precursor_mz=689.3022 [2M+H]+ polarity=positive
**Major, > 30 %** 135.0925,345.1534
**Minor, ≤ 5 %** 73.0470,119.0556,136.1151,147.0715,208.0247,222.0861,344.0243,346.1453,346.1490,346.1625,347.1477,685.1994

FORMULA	C15H19F3N4O2
FRAGMENTS	345.1534 C15H20F3N4O2+
SMILES	Cn1ncc2c1CCCC2NC(=O)C1CC(=O)N(CC(F)(F)F)C1
INSTRUMENT	Bruker timsTOF Pro 2
COLLISION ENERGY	20/40/60 eV combined
CCS	236.8
